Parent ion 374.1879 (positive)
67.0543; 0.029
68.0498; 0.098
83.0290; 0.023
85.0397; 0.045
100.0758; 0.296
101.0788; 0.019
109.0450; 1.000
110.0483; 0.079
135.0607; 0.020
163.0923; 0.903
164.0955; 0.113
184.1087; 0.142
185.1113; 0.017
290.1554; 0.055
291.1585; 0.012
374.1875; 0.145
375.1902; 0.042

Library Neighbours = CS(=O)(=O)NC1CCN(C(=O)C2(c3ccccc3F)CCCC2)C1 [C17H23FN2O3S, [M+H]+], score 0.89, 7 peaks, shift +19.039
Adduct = [M+H]+
Candidate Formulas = C20H24FN3O3 (+1.2 ppm), C20H27N3O2S (-4.8 ppm), C15H33ClNO5P (+5.7 ppm), C13H27N9S2 (-6.6 ppm), C13H29FN3O6P (+7.6 ppm); 69 CHNOPSFCl formulas within 10 ppm
Formula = C20H24FN3O3
Diagnostic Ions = 109.0450 = fluorobenzyl
Groups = amide; methoxy; benzene ring; pyrrolidine; aryl fluoride
Smiles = O=C(N1CC(OC)CC1c1nnc(C)o1)C1(c2cccc(F)c2)CCCC1
Name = 2-[(2R,4S)-1-[1-(3-fluorophenyl)cyclopentanecarbonyl]-4-methoxypyrrolidin-2-yl]-5-methyl-1,3,4-oxadiazole
Instrument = Bruker timsTOF Pro 2
Collision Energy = stepped 20/40/60 eV
Ccs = 184.9
